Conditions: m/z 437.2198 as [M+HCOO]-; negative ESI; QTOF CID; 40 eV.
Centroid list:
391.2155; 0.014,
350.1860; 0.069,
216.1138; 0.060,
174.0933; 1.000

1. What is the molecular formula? C23H28N4O2
2. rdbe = 12
3. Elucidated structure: O=C(Cc1ccc(N2CCCC2=O)cc1)NCc1ccnc(N2CCCCC2)c1
